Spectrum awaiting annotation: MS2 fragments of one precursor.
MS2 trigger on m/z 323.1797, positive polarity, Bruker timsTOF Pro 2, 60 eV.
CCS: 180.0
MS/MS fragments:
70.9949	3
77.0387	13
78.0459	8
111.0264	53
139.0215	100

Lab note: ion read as [M+H]+, so M = 323.1797 - 1.0073 = 322.1724 Da.
Candidates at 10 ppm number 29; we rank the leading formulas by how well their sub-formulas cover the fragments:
C17H26N2O2S +2.9 ppm, 100%
C10H23FN8OS +7.7 ppm, 100%
C12H24F2N6S -8.4 ppm, 100%
C12H27ClN6S +5.5 ppm, 92%
C16H25F3O3 -9.8 ppm, 92%
NOTE: C17H26N2O2S and C12H24F2N6S tie on coverage -> reporting C17H26N2O2S (+2.9 ppm, RDBE 6)
Sub-formulas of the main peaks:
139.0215 C7H7OS+, loss of C10H20N2O
111.0264 C6H7S+, loss of C11H20N2O2
78.0459 C6H6+, loss of C11H21N2O2S
77.0387 C6H5+, loss of C11H22N2O2S
Bond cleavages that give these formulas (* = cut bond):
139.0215 *C(=O)c1cc(C)sc1C
111.0264 *c1cc(C)sc1C
Confirmed: s1c(C)cc(C(=O)N2CCCC(CNC(=O)CCC)C2)c1C (C17H26N2O2S).
